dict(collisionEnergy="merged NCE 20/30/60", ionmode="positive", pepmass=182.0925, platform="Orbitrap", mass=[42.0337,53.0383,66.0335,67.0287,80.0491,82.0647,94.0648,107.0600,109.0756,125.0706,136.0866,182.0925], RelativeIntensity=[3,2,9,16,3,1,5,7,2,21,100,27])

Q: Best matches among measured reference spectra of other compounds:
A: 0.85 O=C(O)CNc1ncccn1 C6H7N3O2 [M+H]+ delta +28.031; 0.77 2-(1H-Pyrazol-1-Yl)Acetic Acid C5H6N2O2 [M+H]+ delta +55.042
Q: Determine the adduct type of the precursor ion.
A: [M+H]+
Q: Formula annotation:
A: C8H11N3O2
Q: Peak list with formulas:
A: 136.0866 C7H10N3+, 107.0600 C6H7N2+, 42.0337 C2H4N+
Q: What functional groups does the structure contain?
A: carboxylic acid, pyrimidine
Q: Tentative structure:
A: Cc1cc(C)nc(NCC(=O)O)n1
